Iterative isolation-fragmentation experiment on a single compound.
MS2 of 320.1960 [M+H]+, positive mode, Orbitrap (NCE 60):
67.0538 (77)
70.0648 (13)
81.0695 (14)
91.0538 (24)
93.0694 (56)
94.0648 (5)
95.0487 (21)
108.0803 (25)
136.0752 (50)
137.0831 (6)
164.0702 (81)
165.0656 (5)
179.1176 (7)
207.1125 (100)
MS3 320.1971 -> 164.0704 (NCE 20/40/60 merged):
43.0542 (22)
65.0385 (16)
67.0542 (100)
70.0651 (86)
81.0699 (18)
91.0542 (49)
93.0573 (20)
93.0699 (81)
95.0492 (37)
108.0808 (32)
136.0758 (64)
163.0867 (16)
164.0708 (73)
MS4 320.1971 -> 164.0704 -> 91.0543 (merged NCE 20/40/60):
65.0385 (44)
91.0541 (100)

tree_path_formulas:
C17H26N3O3+ -(C8H16N2O)-> C9H10NO2+
1. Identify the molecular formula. C17H25N3O3
2. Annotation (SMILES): CC(C)CC1C(=O)NCCN1C(=O)c1cc(C(C)C)[nH]c(=O)c1
